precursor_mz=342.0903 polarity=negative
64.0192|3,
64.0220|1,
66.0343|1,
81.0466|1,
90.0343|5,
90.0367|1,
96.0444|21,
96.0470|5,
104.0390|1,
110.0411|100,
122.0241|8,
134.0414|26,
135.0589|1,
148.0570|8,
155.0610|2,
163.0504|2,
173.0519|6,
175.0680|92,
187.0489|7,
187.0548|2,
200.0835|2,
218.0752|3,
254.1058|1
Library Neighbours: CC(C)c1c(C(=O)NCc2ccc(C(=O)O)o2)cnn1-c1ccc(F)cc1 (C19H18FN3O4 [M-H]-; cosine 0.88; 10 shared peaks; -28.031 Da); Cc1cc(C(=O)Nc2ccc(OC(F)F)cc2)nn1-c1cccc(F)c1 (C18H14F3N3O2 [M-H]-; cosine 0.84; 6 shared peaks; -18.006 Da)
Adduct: [M-H]-
Formula: C17H14FN3O4
Fragments: 175.0680 C10H8FN2-, 173.0519 C10H6FN2-, 122.0241 C6H4NO2-, 96.0444 C5H6NO-, 64.0192 C4H2N-
Rdbe: 12
Smiles: Cc1c(C(=O)NCc2ccc(C(=O)O)o2)cnn1-c1ccc(F)cc1
Instrument: Bruker timsTOF Pro 2
Collision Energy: 40 eV
Ccs: 178.7
